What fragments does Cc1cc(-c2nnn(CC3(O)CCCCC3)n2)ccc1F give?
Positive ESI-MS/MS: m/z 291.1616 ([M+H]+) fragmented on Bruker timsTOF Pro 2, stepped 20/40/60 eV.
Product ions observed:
minor (0-5%): 134.0407	121.0449	83.0296	77.0389 [C6H5+]	67.0547 [C5H7+]. intermediate (5-30%): 291.1623 [C15H20FN4O+]	151.0671	122.0532	109.0451 [C7H6F+]	95.0860 [C7H11+]. dominant (30-100%): 179.0735 [C8H8FN4+]	136.0558.
CCS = 171.4
